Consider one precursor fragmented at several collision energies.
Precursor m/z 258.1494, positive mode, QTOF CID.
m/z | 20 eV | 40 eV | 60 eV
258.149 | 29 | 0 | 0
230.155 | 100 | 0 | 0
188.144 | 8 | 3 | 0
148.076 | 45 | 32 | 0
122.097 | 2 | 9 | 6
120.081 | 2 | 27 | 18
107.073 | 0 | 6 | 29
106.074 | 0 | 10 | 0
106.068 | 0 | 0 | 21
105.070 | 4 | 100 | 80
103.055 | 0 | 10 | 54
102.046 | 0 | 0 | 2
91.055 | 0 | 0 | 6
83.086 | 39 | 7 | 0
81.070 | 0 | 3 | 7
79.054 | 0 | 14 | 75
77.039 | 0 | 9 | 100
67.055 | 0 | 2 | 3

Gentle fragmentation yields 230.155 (C15H20NO+) as the main ion, while stronger fragmentation makes 77.039 (C6H5+) the main ion.
Q: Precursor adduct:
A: [M+H-H2O]+
Q: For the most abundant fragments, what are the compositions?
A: 230.155 C15H20NO+; 148.076 C9H10NO+; 120.081 C8H10N+; 107.073 C7H9N+; 105.070 C8H9+; 103.055 C8H7+; 83.086 C6H11+; 79.054 C6H7+
Q: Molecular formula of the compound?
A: C16H21NO3
Q: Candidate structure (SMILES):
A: Cc1cccc(NC(=O)CC2(C(=O)O)CCCC2)c1C
